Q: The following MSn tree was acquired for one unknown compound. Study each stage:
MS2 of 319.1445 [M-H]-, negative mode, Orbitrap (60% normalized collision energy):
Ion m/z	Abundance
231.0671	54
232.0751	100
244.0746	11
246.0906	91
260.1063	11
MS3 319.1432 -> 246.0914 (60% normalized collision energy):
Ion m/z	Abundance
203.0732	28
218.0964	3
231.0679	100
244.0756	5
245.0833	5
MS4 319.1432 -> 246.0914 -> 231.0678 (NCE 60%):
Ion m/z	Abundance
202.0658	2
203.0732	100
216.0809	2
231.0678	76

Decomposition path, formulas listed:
C20H19N2O2- -(C3H7NO)-> C17H12NO- -(CH3)-> C16H9NO-
{"formula": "C20H20N2O2", "smiles": "COc1cccc(-c2[nH]c3ccccc3c2C2CCC(=O)N2C)c1"}
